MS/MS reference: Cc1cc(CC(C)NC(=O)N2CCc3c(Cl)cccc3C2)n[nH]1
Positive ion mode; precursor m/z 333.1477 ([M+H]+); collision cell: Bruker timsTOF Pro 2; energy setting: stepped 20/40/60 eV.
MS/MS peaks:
168.058 100
166.099 87
123.093 74
95.062 23
176.027 7
116.063 6
115.055 6
151.032 6
Ion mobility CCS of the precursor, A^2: 182.7
